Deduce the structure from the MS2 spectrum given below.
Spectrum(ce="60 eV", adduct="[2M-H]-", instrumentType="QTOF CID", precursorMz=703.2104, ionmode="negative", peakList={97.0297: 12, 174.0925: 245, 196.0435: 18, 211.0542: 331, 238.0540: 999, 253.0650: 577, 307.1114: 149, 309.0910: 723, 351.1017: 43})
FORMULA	C16H20N2O5S
SMILES	CC(=O)N1CCCc2cc(S(=O)(=O)NC3CC(C(=O)O)C3)ccc21
